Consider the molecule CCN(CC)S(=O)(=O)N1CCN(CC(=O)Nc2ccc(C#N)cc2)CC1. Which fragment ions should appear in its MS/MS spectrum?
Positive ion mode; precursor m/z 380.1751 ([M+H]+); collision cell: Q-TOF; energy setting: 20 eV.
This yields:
high (over 30%)	307.0864; 243.1242; 380.1755
mid (5 to 30%)	234.1279; 242.1166
low (up to 5%)	200.0823; 113.0717; 85.0769
